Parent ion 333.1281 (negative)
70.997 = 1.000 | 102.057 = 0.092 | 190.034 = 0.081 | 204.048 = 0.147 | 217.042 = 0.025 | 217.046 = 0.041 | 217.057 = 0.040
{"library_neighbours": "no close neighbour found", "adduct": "[M-H]-", "formula": "C17H22N2O3S", "fragments": "217.057 C12H11NOS-, 204.048 C11H10NOS-, 190.034 C10H8NOS-, 102.057 C4H8NO2-", "smiles": "COc1ccc(-c2nc(C)c(C(C)NC(=O)C(C)(C)O)s2)cc1", "instrument": "Bruker timsTOF Pro 2", "collision_energy": "40 eV", "ccs": "189.4"}
